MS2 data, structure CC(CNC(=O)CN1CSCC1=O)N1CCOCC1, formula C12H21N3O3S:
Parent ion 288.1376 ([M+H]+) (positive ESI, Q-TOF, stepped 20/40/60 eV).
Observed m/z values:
peaks <- data.frame(m_z = c(88.022, 116.017, 127.087, 128.107, 144.012, 201.070, 288.138),
  intensity = c(0.42, 0.36, 0.07, 0.05, 0.16, 0.74, 1.00))
Collision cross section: 159.7
